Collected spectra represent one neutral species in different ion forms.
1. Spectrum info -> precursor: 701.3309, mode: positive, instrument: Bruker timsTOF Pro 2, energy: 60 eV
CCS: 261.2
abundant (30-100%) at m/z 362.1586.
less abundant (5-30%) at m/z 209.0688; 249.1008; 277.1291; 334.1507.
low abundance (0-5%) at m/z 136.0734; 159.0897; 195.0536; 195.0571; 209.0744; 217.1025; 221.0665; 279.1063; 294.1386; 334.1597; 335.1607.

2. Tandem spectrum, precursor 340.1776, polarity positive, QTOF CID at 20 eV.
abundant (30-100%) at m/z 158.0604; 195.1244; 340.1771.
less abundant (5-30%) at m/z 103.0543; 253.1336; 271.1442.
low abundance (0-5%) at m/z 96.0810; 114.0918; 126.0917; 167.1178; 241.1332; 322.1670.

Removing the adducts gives 339.1708 from 701.3309 as [2M+Na]+; 339.1703 from 340.1776 as [M+H]+.
{"formula": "C18H21N5O2", "fragments": "from the [M+H]+ precursor, 271.1442 C16H19N2O2+, 253.1336 C16H17N2O+, 195.1244 C9H15N4O+, 158.0604 C10H8NO+", "smiles": "OC1(Cn2ccnn2)CCCN(Cc2ncc(-c3ccccc3)o2)C1"}
